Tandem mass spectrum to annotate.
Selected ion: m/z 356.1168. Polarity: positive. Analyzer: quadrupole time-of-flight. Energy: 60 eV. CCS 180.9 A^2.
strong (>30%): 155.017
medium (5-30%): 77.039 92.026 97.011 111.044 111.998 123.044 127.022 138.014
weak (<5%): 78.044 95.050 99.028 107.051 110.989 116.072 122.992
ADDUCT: [M+H]+
FORMULA: C16H21NO6S
SMILES: COc1ccc(S(=O)(=O)CC(C)C(=O)N2CCC(C(=O)O)C2)cc1
